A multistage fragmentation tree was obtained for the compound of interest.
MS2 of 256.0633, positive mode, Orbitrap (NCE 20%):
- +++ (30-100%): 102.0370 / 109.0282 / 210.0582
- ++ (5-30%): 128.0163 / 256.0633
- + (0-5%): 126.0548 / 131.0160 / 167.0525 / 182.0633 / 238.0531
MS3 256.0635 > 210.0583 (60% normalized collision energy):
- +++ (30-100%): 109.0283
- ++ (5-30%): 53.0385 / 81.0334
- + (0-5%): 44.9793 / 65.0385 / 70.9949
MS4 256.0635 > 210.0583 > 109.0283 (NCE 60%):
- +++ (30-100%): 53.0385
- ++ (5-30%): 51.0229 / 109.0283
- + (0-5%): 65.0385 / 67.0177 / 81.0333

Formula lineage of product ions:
C11H14NO4S+ -(CH2O2)-> C10H12NO2S+ -(C4H7NS)-> C6H5O2+
1. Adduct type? [M+H]+
2. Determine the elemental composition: C11H13NO4S
3. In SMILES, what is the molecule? Cc1ccoc1C(=O)NC1(C(=O)O)CCSC1
